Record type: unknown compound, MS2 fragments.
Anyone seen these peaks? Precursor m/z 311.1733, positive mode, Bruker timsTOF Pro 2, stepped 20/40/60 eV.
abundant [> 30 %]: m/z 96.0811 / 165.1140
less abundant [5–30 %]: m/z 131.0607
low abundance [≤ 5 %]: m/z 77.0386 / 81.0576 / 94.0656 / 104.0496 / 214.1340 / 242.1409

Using [M+H]+, the arithmetic 311.1733 - 1.0073 gives 310.1660 Da for M.
25 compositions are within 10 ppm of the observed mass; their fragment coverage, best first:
C12H19FN8O -1.8 ppm, 100%
C15H18N8 +1.9 ppm, 100%
C14H23ClN6 -4.0 ppm, 97%
Rather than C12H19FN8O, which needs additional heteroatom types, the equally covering C15H18N8 is selected (+1.9 ppm, RDBE 11).
Fragment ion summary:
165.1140 C8H13N4+, loss of C7H6N4
96.0811 C6H10N+, loss of C9H9N7
77.0386 C6H5+, loss of C9H14N8; phenyl
The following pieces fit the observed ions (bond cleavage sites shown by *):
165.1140 *CN1CCCC1Cn1cncn1
96.0811 *CC1CCCN1C*
77.0386 *c1ccccc1
So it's c1ccc(-n2nnnc2CN2CCCC2Cn2cncn2)cc1, which fits C15H18N8.
